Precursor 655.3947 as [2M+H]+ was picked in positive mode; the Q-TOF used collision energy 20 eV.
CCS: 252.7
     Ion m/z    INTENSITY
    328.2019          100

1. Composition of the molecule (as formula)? C19H25N3O2
2. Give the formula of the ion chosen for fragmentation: C38H51N6O4+
